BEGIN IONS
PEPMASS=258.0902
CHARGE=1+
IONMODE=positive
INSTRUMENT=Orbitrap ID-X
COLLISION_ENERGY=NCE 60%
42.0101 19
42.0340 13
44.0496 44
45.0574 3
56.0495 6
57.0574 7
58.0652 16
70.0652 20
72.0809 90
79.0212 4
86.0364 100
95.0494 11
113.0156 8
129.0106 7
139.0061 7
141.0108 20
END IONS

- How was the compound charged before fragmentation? [M+H]+
- What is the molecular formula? C12H16ClNO3
- Name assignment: meclofenoxate
- Write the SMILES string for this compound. CN(C)CCOC(=O)COc1ccc(Cl)cc1
